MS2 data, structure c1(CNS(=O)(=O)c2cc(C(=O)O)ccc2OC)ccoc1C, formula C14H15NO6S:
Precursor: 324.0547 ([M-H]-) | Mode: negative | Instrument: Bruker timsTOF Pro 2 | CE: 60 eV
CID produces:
s, over 30%:
107.0373
m, 5 to 30%:
123.0064 / 77.9641 [NO2S-] / 108.0205 [C6H4O2-]
CCS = 192.4
